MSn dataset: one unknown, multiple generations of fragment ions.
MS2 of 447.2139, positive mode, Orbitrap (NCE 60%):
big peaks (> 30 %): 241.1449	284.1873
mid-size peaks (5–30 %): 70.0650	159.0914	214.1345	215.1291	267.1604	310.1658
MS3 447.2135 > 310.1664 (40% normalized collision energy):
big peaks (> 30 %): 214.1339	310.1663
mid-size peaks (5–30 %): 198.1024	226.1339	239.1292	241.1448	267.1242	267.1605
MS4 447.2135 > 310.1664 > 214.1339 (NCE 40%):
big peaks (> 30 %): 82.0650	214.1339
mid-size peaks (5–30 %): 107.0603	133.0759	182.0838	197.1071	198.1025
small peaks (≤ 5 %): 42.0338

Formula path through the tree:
C24H27N6O3+ -(C7H7NO2)-> C17H20N5O+
Question: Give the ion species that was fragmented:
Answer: [M+H]+
Question: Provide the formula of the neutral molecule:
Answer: C24H26N6O3
Question: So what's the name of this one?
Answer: N-(2H-1,3-BENZODIOXOL-5-YL)-4-{6-METHYL-2-[(4-METHYLPHENYL)AMINO]PYRIMIDIN-4-YL}PIPERAZINE-1-CARBOXAMIDE
Question: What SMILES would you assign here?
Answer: Cc1ccc(Nc2nc(C)cc(N3CCN(C(=O)Nc4ccc5c(c4)OCO5)CC3)n2)cc1
